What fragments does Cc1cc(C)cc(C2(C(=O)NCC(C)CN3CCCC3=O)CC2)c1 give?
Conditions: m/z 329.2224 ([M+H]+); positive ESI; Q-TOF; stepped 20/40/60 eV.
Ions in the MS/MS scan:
mz:145.102 ab:100 / mz:329.223 ab:59 / mz:130.078 ab:29 / mz:140.108 ab:25 / mz:105.070 ab:23 / mz:139.124 ab:23 / mz:129.070 ab:12 / mz:115.055 ab:8 / mz:117.070 ab:8 / mz:128.063 ab:6 / mz:173.096 ab:6 / mz:143.086 ab:5 / mz:98.060 ab:4 / mz:91.055 ab:4 / mz:127.055 ab:2
CCS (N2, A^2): 184.6
